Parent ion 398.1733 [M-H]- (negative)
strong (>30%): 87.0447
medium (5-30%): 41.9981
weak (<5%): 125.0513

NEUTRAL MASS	399.1806
FORMULA	C18H26FN3O6
DIAGNOSTIC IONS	41.9981 = cyanate
RDBE	7
CLASS	Pyrimidine nucleosides / Pyrimidine 2-deoxyribonucleosides
SMILES	CC(C)C(=O)OCC1OC(n2ccc(N)nc2=O)C(C)(F)C1OC(=O)C(C)C
NAME	Mericitabine
INSTRUMENT	Orbitrap ID-X
COLLISION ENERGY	60% (normalized)
